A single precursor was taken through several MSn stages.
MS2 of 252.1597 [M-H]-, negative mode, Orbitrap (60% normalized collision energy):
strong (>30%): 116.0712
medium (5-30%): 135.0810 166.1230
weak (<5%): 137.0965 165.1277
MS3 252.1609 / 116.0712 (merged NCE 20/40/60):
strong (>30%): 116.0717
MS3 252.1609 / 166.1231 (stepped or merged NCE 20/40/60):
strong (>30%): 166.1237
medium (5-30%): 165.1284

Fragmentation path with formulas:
C14H22NO3-, minus C9H12O gives C5H10NO2-
C14H22NO3-, minus C4H6O2 gives C10H16NO-
{"formula": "C14H23NO3", "smiles": "C1CC2CC1C(CC(=O)N(C)C(CC)C(=O)O)C2"}
